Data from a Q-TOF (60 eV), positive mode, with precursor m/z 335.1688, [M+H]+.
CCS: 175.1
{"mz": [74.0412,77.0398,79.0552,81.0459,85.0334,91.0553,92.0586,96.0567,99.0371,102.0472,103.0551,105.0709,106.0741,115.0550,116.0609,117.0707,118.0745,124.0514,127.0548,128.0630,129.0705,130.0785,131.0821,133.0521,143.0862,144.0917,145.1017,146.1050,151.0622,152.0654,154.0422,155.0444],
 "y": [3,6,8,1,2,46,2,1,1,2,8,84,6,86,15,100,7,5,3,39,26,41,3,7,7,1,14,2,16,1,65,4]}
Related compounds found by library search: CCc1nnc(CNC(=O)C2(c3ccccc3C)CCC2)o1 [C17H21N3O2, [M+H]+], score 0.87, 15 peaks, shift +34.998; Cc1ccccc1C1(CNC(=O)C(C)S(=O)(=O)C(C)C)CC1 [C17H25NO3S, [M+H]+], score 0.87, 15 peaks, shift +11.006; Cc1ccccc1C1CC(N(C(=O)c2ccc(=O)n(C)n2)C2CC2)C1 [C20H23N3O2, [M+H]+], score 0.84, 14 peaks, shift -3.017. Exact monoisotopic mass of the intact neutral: 334.1605. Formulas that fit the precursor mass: C12H18N10O2 (+0.3 ppm), C17H20F2N4O (+3.0 ppm), C12H23FN6O2S (+8.4 ppm); 36 CHNOPSFCl formulas within 10 ppm. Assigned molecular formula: C17H20F2N4O. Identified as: 1-[5-(difluoromethyl)-1-methyl-1H-pyrazol-4-yl]-3-[1-(3-methylphenyl)cyclobutyl]urea. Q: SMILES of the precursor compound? Cc1cccc(C2(NC(=O)Nc3cnn(C)c3C(F)F)CCC2)c1.
